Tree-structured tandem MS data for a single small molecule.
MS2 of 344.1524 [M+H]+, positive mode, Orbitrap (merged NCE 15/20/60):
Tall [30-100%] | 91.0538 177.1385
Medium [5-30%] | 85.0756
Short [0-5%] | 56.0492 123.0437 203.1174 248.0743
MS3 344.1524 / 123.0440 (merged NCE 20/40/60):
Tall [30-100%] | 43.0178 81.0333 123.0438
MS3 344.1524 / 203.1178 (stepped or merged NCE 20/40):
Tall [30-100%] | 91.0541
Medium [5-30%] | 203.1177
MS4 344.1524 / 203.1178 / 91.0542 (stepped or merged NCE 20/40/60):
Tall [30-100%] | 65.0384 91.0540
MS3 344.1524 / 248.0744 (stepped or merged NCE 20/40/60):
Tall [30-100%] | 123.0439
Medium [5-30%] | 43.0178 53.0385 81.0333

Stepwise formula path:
C19H23ClN3O+, minus C7H8ClN gives C12H15N2O+, minus C5H8N2O gives C7H7+
- Formula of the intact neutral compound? C19H22ClN3O
- SMILES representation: O=C(NCc1ccc(Cl)cc1)N1CCN(Cc2ccccc2)CC1
